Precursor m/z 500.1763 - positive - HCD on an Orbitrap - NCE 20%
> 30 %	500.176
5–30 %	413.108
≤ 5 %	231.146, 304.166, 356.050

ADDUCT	[M+H]+
FORMULA	C24H26FN5O4S
CLASS	Anilides
SMILES	c1cccc(F)c1NC(=O)c1nnc(COc2ccc(C(=O)NCCCN3CCOCC3)cc2)s1
NAME	N-(2-FLUOROPHENYL)-5-[(4-{[3-(MORPHOLIN-4-YL)PROPYL]CARBAMOYL}PHENOXY)METHYL]-1,3,4-THIADIAZOLE-2-CARBOXAMIDE
